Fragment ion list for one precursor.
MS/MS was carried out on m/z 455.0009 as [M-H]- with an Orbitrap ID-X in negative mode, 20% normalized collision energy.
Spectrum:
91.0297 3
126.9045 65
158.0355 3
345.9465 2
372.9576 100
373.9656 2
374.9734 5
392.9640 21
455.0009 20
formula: C16H14FIN4O3
class: Imidazopyridines
smiles: O=C(NOCCO)c1ccc2cncn2c1Nc1ccc(I)cc1F
